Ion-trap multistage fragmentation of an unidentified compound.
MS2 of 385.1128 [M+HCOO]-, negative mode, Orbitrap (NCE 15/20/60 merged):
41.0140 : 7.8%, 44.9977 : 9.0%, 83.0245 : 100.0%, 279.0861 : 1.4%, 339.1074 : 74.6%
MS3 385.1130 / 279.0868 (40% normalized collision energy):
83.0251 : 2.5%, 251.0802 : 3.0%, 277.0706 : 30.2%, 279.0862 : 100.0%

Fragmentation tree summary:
C16H16F3N4O4-, minus C3H6O4 gives C13H10F3N4-
formula: C15H15F3N4O2
smiles: FC(F)(F)c1ccc(C(=O)NC2(c3noc(C)n3)CCCC2)cn1
